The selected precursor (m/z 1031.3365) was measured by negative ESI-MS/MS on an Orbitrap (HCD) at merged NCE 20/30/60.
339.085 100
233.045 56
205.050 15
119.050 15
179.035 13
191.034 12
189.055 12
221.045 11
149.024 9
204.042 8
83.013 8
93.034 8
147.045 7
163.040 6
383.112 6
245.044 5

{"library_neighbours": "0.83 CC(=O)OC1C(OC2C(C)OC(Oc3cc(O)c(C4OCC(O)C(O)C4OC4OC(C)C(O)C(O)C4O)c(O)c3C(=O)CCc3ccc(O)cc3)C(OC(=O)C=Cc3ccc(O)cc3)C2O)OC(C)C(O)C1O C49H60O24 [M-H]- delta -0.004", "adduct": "[M-H]-", "formula": "C49H60O24", "fragments": "205.050 C11H9O4-; 204.042 C11H8O4-; 189.055 C11H9O3-; 179.035 C9H7O4-; 119.050 C8H7O-", "smiles": "CC(=O)OC1C(C)OC(OC2C(C)OC(OC3C(C)OC(c4c(O)cc(OC5OC(CO)C(O)C5O)c(C(=O)CCc5ccc(O)cc5)c4O)C(O)C3O)C(O)C2OC(=O)C=Cc2ccc(O)cc2)C(O)C1O"}
